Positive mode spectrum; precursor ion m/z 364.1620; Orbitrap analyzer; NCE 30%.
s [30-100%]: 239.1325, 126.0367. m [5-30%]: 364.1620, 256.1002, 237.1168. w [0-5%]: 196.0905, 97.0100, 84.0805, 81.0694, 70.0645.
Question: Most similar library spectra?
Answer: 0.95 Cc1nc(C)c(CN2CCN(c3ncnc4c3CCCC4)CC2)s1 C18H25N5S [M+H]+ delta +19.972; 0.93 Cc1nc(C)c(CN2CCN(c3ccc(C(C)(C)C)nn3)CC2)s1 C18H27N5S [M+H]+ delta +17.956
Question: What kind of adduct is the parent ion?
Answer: [M+H]+
Question: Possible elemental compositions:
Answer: C17H25N5S2 (-1.1 ppm), C14H29ClF2NO3P (+1.5 ppm), C12H28F2N3O3PS (-2.7 ppm), C19H26ClN3S (+3.1 ppm), C14H26FN5OS2 (-4.3 ppm); 37 CHNOPSFCl formulas within 5 ppm
Question: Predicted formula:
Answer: C17H25N5S2
Question: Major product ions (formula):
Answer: 239.1325 C11H19N4S+; 237.1168 C11H17N4S+; 126.0367 C6H8NS+
Question: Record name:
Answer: 4-{4-[(2,4-dimethyl-1,3-thiazol-5-yl)methyl]piperazin-1-yl}-5,6-dimethyl-2-(methylsulfanyl)pyrimidine
Question: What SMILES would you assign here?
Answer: CSc1nc(C)c(C)c(N2CCN(Cc3sc(C)nc3C)CC2)n1
